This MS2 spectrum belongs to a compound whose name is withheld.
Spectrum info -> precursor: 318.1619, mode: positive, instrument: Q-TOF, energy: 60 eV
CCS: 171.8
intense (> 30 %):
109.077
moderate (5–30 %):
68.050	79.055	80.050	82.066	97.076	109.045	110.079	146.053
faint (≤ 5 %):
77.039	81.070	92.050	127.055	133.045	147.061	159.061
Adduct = [M+H]+
Formula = C17H20FN3O2
Smiles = Cc1cc(C)n(CC(=O)N2CC(O)CC2c2cccc(F)c2)n1
Name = 2-(3,5-dimethyl-1H-pyrazol-1-yl)-1-[2-(3-fluorophenyl)-4-hydroxypyrrolidin-1-yl]ethan-1-one
